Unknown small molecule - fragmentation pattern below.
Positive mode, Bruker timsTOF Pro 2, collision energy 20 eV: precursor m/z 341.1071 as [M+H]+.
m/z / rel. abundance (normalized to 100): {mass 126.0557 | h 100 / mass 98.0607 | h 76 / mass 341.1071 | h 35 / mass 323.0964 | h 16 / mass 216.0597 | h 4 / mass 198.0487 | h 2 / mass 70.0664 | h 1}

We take [M+H]+, so the intact neutral weighs 341.1071 - 1.0073 = 340.0998 Da.
formula_candidates=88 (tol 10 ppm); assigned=C16H18ClFN2O3; error=+2.4 ppm; rdbe=8
Assign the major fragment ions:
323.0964 C16H17ClFN2O2+, loss of water (H2O)
216.0597 C10H12ClFNO+, loss of C6H7NO2
98.0607 C5H8NO+, loss of C11H11ClFNO2
Spectrum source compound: C1CCN(CC(=O)N2CCOC(c3ccc(F)cc3Cl)C2)C1=O, C16H18ClFN2O3.
